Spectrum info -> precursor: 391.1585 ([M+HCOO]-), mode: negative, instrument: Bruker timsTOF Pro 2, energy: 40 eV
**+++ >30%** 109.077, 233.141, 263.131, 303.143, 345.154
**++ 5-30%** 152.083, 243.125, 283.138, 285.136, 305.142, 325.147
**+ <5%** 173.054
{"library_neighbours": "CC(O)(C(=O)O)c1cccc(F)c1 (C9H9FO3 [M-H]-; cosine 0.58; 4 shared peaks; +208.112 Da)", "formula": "C15H21F3N4O2", "precursor_ion": "C16H22F3N4O4-", "neutral_losses": "CH2O2 (formic acid from the adduct) to 345.154", "groups": "amide, piperidine, pyrazole, trifluoromethyl", "smiles": "CC(=O)N1CC(NC(=O)c2cnn(C(C)C)c2)CCC1C(F)(F)F"}
